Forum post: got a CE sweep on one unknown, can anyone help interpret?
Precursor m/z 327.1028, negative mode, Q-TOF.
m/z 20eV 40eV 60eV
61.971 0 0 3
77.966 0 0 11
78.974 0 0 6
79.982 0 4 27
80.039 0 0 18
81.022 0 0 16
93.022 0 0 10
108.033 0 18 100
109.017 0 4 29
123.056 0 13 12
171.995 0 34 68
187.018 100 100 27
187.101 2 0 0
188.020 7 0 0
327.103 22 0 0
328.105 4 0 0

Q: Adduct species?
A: [M-H]-
Q: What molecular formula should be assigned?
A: C14H20N2O5S
Q: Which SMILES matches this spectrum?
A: COc1cncc(S(=O)(=O)NC2(CC(=O)O)CCCCC2)c1
